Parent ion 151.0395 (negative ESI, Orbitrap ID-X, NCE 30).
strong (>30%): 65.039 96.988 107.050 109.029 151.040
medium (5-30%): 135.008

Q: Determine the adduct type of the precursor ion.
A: [M-H]-
Q: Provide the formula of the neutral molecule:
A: C8H8O3
Q: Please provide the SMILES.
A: O=C(O)C(O)c1ccccc1
Q: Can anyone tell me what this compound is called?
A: mandelic acid
Q: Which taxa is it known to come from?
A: Pisolithus tinctorius, Pisolithus arhizus, among others
